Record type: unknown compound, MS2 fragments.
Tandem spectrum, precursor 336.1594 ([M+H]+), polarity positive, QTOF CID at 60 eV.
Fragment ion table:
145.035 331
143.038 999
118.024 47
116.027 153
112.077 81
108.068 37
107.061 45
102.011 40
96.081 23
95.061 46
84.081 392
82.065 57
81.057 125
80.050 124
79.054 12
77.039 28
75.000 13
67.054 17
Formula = C16H22ClN5O
Smiles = Cc1cnn(CC2CCCN2C(=O)Cn2nc(C)c(Cl)c2C)c1
